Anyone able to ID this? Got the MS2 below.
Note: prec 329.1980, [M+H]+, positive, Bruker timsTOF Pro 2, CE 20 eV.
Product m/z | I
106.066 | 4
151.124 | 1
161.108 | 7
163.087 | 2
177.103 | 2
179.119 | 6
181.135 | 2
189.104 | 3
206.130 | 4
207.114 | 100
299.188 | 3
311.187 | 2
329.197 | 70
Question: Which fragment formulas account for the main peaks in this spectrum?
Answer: 207.114 C11H15N2O2+; 206.130 C11H16N3O+; 179.119 C10H15N2O+; 161.108 C10H13N2+; 106.066 C7H8N+
Question: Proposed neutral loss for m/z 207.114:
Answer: C7H10N2
Question: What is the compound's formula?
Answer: C18H24N4O2
Question: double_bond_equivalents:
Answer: 9
Question: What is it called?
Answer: 1-ethyl-3-(oxan-4-yl)-N-[1-(pyridin-3-yl)ethyl]-1H-pyrazole-4-carboxamide
Question: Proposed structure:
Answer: CCn1cc(C(=O)NC(C)c2cccnc2)c(C2CCOCC2)n1
